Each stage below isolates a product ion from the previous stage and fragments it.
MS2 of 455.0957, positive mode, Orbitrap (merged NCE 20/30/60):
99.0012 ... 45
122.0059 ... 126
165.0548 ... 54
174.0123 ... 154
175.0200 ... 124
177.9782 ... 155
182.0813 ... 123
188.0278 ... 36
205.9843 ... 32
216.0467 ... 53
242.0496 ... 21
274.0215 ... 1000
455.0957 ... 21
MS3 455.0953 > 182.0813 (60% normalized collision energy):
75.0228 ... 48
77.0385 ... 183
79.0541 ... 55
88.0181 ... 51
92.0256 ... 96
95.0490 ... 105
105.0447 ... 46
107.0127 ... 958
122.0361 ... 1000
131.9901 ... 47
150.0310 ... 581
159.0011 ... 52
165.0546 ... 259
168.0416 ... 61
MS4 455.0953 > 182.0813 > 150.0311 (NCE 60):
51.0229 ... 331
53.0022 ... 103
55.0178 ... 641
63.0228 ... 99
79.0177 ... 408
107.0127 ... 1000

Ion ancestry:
C20H19N6O3S2+ -(C11H7N5S2)-> C9H12NO3+ -(CH6N)-> C8H6O3+
Which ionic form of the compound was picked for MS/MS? [M+H]+. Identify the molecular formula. C20H18N6O3S2. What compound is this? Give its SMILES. COc1cccc(OC)c1C(=O)NC(=S)Nc1cccc(-c2nn3c(C)nnc3s2)c1.
